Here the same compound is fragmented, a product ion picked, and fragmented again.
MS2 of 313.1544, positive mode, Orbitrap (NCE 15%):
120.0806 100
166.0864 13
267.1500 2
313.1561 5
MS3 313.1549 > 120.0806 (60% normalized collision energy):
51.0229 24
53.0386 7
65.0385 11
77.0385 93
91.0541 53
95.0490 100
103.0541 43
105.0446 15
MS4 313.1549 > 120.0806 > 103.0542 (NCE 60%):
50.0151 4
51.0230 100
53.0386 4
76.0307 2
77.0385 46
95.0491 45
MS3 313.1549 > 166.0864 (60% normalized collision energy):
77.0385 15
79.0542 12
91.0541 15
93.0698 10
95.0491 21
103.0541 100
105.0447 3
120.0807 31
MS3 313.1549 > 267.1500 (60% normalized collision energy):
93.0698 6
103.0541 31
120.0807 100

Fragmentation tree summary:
C18H21N2O3+ -(C10H11NO3)-> C8H10N+ -(H3N)-> C8H7+
C18H21N2O3+ -(C9H9NO)-> C9H12NO2+
C18H21N2O3+ -(CH2O2)-> C17H19N2O+
1. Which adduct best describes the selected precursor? [M+H]+
2. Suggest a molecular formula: C18H20N2O3
3. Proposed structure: NC(Cc1ccccc1)C(=O)NC(Cc1ccccc1)C(=O)O
4. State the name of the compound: H-phe-phe-oh
